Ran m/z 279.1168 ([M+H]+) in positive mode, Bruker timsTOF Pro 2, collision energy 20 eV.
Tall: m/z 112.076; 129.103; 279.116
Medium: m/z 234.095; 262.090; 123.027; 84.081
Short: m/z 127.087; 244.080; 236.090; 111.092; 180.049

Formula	C14H18N2O2S
Smiles	NC(=O)C1CCN(C(=O)CSc2ccccc2)CC1
